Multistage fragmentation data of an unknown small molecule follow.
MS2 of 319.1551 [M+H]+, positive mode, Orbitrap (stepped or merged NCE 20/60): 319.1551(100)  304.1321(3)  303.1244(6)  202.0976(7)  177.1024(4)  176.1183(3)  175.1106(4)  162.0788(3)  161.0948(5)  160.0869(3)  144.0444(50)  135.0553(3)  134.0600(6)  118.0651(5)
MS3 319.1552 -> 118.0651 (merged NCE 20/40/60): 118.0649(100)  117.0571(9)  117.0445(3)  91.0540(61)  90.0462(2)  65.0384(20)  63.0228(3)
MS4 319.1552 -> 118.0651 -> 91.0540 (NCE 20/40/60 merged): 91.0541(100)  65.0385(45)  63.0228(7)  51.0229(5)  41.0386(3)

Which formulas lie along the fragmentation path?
C19H19N4O+ -(C11H11N3O)-> C8H8N+ -(CHN)-> C7H7+
Formula: C19H18N4O
Smiles: CC(C)c1nc2ccc(NC(=O)c3cccc4[nH]ccc34)cc2[nH]1
Name: EiM08-38465
